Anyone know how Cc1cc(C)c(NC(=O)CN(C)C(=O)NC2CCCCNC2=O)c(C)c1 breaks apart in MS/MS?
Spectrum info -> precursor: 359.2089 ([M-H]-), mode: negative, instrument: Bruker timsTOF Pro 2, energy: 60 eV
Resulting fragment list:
mz | Relative
----- | -----
134.098 | 100
144.082 | 13
157.089 | 6
160.077 | 2
187.126 | 13
205.137 | 6
Ion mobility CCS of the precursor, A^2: 189.3
